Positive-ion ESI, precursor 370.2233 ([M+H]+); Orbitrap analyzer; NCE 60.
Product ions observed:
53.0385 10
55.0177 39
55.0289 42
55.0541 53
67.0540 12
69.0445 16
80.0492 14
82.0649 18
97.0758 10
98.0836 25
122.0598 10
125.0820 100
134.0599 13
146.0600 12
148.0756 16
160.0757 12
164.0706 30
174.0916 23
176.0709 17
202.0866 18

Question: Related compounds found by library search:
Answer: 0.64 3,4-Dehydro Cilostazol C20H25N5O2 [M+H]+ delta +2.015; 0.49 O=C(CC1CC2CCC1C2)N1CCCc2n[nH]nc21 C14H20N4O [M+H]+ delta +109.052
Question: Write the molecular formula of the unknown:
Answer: C20H27N5O2
Question: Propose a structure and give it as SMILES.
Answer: C1CCCC(n2nnnc2CCCCOc2ccc3c(c2)CCC(=O)N3)C1
Question: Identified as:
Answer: cilostazol
